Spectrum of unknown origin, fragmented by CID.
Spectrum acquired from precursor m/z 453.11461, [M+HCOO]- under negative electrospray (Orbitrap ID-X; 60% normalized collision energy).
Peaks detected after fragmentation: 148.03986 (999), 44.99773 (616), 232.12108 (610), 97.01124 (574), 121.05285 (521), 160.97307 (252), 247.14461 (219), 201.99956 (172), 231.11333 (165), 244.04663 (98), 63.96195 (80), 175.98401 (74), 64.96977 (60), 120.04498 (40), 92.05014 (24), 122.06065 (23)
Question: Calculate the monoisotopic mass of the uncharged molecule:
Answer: 408.1177
Question: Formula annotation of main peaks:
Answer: 247.14461 C14H19N2O2-; 244.04663 C10H14NO2S2-; 231.11333 C13H15N2O2-; 201.99956 C7H8NO2S2-; 160.97307 C5H5O2S2-; 148.03986 C8H6NO2-; 121.05285 C7H7NO-; 97.01124 C5H5S-
Question: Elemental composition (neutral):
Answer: C19H24N2O4S2
Question: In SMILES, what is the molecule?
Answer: COc1ccc(NC(=O)C2CCCN(S(=O)(=O)c3ccc(C)s3)C2)cc1C
